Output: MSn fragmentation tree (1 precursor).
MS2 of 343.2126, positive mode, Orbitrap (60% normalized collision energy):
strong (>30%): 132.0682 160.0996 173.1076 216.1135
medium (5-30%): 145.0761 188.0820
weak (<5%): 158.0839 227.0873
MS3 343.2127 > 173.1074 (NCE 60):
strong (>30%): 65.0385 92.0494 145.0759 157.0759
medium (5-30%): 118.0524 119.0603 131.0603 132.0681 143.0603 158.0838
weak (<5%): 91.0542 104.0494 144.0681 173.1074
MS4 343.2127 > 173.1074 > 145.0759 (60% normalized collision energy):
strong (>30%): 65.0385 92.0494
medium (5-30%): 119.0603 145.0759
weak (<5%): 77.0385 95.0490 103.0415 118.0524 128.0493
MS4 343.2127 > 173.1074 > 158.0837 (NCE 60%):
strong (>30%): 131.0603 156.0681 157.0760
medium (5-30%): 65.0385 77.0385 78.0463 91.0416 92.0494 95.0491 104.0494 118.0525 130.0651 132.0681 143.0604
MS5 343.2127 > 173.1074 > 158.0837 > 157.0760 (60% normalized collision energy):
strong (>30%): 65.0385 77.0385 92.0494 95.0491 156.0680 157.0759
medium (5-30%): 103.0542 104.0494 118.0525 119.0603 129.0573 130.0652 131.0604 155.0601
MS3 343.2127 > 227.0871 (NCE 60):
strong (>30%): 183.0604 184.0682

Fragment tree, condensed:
C19H27N4O2+ -(C8H14N2O2)-> C11H13N2+ -(C2H4)-> C9H9N2+
C19H27N4O2+ -(C8H14N2O2)-> C11H13N2+ -(CH3)-> C10H10N2+ -(H)-> C10H9N2+
Anyone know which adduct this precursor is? [M+H]+
Elemental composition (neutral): C19H26N4O2
Name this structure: N-[2-(1-ethyl-1H-1,3-benzodiazol-2-yl)ethyl]-1-oxa-7-azaspiro[3.5]nonane-7-carboxamide
Any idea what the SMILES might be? CCn1c(CCNC(=O)N2CCC3(CCO3)CC2)nc2ccccc21
